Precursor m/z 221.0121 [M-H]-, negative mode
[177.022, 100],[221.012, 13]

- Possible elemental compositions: C10H7ClN2O2 (-1.0 ppm), C7H10O6S (-1.9 ppm), C5H8Cl2N6 (+2.8 ppm), C5H4F2N4O4 (-3.1 ppm); 9 CHNOPSFCl formulas within 5 ppm
- State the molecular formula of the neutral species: C10H7ClN2O2
- Composition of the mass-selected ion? C10H6ClN2O2-
- Which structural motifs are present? carboxylic acid, benzene ring, pyrazole, aryl chloride
- Assigned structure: O=C(O)c1cn[nH]c1-c1ccc(Cl)cc1
- Identify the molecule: 3-(4-chlorophenyl)-1H-pyrazole-4-carboxylic acid
- MS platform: Orbitrap ID-X, MSn scans merged into one pseudo-MS2
- CE: NCE 20/30/40/60 merged
